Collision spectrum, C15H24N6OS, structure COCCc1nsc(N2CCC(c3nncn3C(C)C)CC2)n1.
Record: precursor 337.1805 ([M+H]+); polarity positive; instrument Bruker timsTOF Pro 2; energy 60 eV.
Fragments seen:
136.088:100 (C7H10N3+); 150.091:50; 113.017:39 (C4H5N2S+); 178.109:38; 108.056:37 (C5H6N3+); 96.056:29 (C4H6N3+); 82.065:27 (C5H8N+); 124.087:21 (C6H10N3+); 149.083:20 (C7H9N4+); 114.038:16; 80.050:15 (C5H6N+); 122.071:14 (C6H8N3+); 86.006:14; 70.040:14 (C2H4N3+); 92.049:13
CCS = 173.9
